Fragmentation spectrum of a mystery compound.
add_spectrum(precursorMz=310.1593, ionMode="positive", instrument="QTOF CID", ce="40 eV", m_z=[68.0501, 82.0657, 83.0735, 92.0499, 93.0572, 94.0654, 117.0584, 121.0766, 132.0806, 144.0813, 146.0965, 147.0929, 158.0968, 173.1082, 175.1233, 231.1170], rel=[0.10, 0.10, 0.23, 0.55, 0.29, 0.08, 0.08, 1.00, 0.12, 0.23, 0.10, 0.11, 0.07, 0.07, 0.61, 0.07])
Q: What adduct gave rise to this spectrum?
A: [M+H-CH3OH]+
Q: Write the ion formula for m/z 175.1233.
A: C11H15N2+
Q: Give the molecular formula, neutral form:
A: C16H27N3O3S
Q: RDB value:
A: 5
Q: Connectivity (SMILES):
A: CCC(COC)S(=O)(=O)NC1CCN(Cc2ccccn2)CC1
